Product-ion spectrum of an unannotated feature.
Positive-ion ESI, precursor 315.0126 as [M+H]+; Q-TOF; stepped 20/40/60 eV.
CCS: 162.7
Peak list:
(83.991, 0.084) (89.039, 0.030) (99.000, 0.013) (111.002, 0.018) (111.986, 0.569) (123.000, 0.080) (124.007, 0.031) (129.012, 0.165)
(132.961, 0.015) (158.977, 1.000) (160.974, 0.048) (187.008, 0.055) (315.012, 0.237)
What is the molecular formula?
C13H12Cl2N2OS
SMILES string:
CC(CNC(=O)c1cscn1)c1c(Cl)cccc1Cl
Common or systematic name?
N-[2-(2,6-dichlorophenyl)propyl]-1,3-thiazole-4-carboxamide
